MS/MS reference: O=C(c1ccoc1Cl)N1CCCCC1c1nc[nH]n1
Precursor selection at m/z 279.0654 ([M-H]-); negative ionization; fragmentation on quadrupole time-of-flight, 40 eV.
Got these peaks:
over 30%: 107.0480 118.0412 134.0726 177.0771. 5 to 30%: 100.9794 120.0569 121.0511 132.0655 170.0719 185.0836 200.0822. up to 5%: 215.0910.
Ion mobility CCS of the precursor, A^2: 161.3
